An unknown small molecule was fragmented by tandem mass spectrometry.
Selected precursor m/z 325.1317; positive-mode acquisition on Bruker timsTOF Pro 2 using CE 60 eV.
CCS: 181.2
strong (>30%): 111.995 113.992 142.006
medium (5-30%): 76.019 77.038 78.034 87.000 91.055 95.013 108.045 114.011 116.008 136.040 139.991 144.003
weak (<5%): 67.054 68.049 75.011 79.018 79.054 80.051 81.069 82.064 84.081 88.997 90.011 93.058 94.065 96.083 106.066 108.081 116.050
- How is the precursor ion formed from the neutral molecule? [M+H]+
- Suggest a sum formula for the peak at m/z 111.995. C5H3ClN+
- Seeing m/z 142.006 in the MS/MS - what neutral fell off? C10H17NO2
- What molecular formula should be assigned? C16H21ClN2O3
- Note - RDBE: 7
- Which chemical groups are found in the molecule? amide; pyridine; morpholine; aryl chloride
- Report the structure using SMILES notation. CC1CC2(CCO1)CN(C(=O)c1cncc(Cl)c1)CC(C)O2
